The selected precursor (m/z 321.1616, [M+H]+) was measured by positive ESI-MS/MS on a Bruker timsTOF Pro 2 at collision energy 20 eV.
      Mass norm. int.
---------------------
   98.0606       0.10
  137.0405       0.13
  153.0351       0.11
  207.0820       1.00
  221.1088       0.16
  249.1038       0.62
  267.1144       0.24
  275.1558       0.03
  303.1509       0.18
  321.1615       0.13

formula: C17H21FN2O3
smiles: CN1CCC(NC(=O)c2ccc(F)c(COCC3CC3)c2)C1=O
